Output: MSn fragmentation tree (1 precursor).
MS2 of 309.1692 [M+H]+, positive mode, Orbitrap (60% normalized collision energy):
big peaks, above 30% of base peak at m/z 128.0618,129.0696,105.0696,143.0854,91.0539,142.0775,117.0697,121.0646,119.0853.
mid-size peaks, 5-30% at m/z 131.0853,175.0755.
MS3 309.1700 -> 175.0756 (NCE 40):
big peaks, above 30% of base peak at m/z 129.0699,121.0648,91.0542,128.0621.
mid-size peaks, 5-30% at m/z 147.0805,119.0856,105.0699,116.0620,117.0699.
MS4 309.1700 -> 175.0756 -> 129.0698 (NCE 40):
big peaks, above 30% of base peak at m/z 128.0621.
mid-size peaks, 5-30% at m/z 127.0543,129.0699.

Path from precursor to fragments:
C17H25O5+ -(C6H14O3)-> C11H11O2+ -(CH2O2)-> C10H9+
formula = C17H24O5
class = Terpene lactones
name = Inulicin
smiles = C=C1C(=O)OC2CC(C)=C(C(C)CCCOC(C)=O)C(O)C12
